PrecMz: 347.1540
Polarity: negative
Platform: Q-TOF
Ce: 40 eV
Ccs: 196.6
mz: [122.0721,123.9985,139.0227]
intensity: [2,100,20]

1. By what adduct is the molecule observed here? [M-H]-
2. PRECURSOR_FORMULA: C17H23N4O2S-
3. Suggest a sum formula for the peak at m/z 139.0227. C7H7OS-
4. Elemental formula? C17H24N4O2S
5. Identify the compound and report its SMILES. CCc1nc(C2CC(O)CN2CCOc2ccc(SC)cc2)n[nH]1
